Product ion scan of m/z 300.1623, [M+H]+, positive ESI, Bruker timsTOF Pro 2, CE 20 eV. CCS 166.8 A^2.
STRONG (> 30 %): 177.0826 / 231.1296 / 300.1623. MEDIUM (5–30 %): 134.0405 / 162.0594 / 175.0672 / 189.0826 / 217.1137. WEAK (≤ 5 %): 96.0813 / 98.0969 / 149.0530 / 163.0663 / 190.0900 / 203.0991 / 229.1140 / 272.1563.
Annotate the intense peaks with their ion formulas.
231.1296 C14H16FN2+; 177.0826 C10H10FN2+; 175.0672 C10H8FN2+; 162.0594 C9H7FN2+; 134.0405 C8H5FN+
Precursor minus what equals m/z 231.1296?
C2H3N3
Neutral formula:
C16H18FN5
Unsaturation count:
10
Please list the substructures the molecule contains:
tertiary amine; nitrile; benzene ring; piperidine; aryl fluoride
Structure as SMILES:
N#Cc1cc(F)ccc1CN1CCCC(Cn2ccnn2)C1
